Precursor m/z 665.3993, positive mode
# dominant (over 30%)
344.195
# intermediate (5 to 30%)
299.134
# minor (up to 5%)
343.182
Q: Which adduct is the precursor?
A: [2M+Na]+
Q: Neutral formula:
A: C17H27N3O3
Q: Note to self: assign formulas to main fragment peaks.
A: 344.195 C17H27N3NaO3+
Q: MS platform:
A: Bruker timsTOF Pro 2
Q: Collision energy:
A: 40 eV
Q: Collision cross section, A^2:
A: 268.2
